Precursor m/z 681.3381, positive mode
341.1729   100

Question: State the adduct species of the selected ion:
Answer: [2M+H]+
Question: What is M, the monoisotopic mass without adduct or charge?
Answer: 340.1648
Question: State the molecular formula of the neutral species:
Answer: C17H20N6O2
Question: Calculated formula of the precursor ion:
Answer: C34H41N12O4+
Question: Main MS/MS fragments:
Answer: 341.1729 C17H21N6O2+
Question: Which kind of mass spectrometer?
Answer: Bruker timsTOF Pro 2
Question: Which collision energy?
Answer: 20 eV
Question: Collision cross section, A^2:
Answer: 270.9
